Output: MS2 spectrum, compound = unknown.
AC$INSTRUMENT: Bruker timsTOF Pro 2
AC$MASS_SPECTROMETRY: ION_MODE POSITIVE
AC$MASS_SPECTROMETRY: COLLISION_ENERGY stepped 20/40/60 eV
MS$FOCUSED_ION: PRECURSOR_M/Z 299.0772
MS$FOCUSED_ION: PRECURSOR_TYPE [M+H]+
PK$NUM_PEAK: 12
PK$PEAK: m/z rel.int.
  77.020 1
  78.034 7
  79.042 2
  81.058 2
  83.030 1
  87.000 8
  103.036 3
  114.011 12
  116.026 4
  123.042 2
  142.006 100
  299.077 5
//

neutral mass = 298.0696
precursor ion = C11H15ClF3N2O2+
fragments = 142.006 C6H5ClNO+, 116.026 C5H7ClN+, 114.011 C5H5ClN+
formula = C11H14ClF3N2O2
rdbe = 4
groups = amide, alcohol, trifluoromethyl, aryl chloride
smiles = CCC(NC(=O)c1cc(Cl)cn1C)C(O)C(F)(F)F
name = 4-chloro-1-methyl-N-(1,1,1-trifluoro-2-hydroxypentan-3-yl)-1H-pyrrole-2-carboxamide
